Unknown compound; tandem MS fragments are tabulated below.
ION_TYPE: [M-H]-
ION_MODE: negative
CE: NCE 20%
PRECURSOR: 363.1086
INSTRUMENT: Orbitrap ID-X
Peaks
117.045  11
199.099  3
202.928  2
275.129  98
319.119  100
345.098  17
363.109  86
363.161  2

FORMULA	C19H16N4O4
SMILES	Cc1cc(Nc2ccccc2C(=O)O)nc(Nc2cccc(C(=O)O)c2)n1
